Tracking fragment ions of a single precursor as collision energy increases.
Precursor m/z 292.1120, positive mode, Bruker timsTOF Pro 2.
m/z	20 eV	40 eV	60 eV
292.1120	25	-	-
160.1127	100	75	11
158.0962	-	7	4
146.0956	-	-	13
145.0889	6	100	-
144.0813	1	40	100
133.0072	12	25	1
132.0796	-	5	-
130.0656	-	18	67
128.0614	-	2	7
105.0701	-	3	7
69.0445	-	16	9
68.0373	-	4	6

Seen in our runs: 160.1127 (C11H14N+) tops the low-energy scan, 144.0813 (C10H10N+) tops the high-energy scan.
What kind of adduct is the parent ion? [M+H]+. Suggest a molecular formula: C14H17N3O2S. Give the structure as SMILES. n1cc(S(=O)(=O)N2CCCc3c(C)cc(C)cc32)c[nH]1.
